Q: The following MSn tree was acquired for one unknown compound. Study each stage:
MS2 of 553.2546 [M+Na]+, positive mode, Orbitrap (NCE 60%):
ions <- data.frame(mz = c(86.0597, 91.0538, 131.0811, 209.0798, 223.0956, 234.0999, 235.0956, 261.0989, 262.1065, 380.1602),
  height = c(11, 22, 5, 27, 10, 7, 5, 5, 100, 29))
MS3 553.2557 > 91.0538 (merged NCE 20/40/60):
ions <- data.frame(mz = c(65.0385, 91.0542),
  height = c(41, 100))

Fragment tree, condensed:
C30H30N10Na+ -(C23H23N10Na)-> C7H7+
Provide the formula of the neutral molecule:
C30H30N10
Structure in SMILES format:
c1(Cn2cc(CN(Cc3cn(Cc4ccccc4)nn3)Cc3cn(Cc4ccccc4)nn3)nn2)ccccc1
